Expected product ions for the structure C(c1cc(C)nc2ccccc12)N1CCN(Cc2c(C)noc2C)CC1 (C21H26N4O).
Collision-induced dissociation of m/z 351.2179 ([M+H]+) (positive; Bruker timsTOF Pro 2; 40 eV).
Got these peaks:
(144.081,1.00) (C10H10N+),(110.061,0.18) (C6H8NO+),(241.157,0.11),(157.089,0.11) (C11H11N+),(171.093,0.09) (C11H11N2+),(99.092,0.09) (C5H11N2+),(143.074,0.08) (C10H9N+),(158.097,0.08) (C11H12N+)
Ion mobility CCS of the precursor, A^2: 196.6
